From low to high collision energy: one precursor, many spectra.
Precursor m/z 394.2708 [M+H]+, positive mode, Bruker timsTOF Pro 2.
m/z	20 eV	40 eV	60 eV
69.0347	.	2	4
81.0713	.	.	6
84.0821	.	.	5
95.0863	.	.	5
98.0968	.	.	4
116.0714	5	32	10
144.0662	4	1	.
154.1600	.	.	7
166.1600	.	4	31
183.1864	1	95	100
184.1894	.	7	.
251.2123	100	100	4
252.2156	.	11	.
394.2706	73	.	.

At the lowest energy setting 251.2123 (C15H27N2O+) is the base peak; at the highest, 183.1864 (C11H23N2+) is.
{"fragments": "251.2123 C15H27N2O+, 183.1864 C11H23N2+, 166.1600 C11H20N+, 116.0714 C5H10NO2+", "formula": "C21H35N3O4", "smiles": "COCC(=O)NC(C)C(=O)N1CCCC(C2CCN(C(=O)C3CC3)CC2)CC1"}
